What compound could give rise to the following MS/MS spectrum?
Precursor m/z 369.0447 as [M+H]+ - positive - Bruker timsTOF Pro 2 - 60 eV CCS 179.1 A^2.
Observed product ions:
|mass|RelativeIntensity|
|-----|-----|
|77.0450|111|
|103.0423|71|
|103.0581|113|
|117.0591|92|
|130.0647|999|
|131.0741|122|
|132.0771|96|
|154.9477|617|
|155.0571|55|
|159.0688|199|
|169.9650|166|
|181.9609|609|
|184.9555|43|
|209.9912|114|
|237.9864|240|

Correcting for [M+H]+, the parent compound comes out at 369.0447 - 1.0073 = 368.0374 Da.
The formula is C15H17BrN2O4 (+0.7 ppm, RDBE 8).
Identify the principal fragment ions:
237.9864 C10H9BrNO+, loss of C5H9NO3
209.9912 C9H9BrN+, loss of C6H9NO4
181.9609 C7H5BrN+, loss of C8H13NO4
159.0688 C10H9NO+, loss of C5H9BrNO3
155.0571 C7H9NO3+, loss of C8H9BrNO
131.0741 C9H9N+, loss of C6H9BrNO4
130.0647 C9H8N+, loss of C6H10BrNO4
117.0591 C8H7N+, loss of C7H11BrNO4
103.0423 C7H5N+, loss of C8H13BrNO4
Confirmed: CC(C(=O)O)N(C)C(=O)C1CCN(c2cccc(Br)c2)C1=O (C15H17BrN2O4).
